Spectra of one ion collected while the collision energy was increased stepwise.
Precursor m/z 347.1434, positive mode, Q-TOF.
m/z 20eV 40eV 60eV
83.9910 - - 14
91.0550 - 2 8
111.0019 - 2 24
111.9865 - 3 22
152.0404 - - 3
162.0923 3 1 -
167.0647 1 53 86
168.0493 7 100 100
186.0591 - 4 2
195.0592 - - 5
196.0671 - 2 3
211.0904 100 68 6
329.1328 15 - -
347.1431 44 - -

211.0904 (C10H15N2OS+) is most intense at low collision energy but is overtaken by 168.0493 (C8H10NOS+) at high collision energy.
- Adduct: [M+H]+
- What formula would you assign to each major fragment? 329.1328 C18H21N2O2S+, 211.0904 C10H15N2OS+, 168.0493 C8H10NOS+, 167.0647 C8H11N2S+, 111.9865 C4H2NOS+, 111.0019 C4H3N2S+, 83.9910 C3H2NS+
- So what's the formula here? C18H22N2O3S
- Identified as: [4-(2-tert-butyl-1,3-thiazole-4-carbonyl)-2,3,4,5-tetrahydro-1,4-benzoxazepin-5-yl]methanol
- Structure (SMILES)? CC(C)(C)c1nc(C(=O)N2CCOc3ccccc3C2CO)cs1
